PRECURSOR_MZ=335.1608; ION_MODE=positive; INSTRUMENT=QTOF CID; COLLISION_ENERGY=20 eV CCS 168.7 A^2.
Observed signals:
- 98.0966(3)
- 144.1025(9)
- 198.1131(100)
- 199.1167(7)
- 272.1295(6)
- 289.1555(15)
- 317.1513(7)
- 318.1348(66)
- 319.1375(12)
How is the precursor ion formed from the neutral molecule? [M+H]+. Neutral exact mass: 334.1529. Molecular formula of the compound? C17H22N2O5. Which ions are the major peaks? 318.1348 C17H20NO5+, 289.1555 C16H21N2O3+, 198.1131 C10H16NO3+. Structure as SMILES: CC1CCCN(C(=O)CCOc2ccc(C(N)=O)cc2)C1C(=O)O.
